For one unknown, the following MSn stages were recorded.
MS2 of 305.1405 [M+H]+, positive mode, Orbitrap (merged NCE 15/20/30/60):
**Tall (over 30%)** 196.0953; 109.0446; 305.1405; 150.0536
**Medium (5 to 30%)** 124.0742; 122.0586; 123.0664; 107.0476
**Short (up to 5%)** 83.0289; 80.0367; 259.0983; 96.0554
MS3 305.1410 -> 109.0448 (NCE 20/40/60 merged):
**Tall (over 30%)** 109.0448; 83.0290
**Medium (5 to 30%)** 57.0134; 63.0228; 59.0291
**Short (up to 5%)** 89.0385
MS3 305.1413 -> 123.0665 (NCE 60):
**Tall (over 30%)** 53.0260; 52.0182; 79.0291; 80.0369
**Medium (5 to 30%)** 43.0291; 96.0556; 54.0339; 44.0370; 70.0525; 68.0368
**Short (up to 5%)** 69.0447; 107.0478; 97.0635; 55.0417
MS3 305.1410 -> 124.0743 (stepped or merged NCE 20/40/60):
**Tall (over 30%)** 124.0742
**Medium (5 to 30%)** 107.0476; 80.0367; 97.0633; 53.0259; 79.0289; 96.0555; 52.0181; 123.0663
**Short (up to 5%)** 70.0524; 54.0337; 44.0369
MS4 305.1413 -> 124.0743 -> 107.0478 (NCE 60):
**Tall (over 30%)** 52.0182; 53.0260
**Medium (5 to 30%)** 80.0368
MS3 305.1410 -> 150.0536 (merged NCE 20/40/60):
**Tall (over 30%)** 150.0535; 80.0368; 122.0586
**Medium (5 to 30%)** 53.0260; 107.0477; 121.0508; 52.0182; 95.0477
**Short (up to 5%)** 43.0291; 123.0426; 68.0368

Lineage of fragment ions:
C15H18FN4O2+ -(C8H12N4O2)-> C7H6F+
C15H18FN4O2+ -(C10H11FO2)-> C5H7N4+
C15H18FN4O2+ -(C10H10FO2)-> C5H8N4+ -(H3N)-> C5H5N3+
C15H18FN4O2+ -(C9H12FO)-> C6H6N4O+
Neutral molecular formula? C15H17FN4O2. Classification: Benzenoids > Benzene and substituted derivatives > Benzylamines. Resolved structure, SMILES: CCOC(=O)Nc1ccc(NCc2ccc(F)cc2)nc1N. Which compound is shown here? Flupirtine.
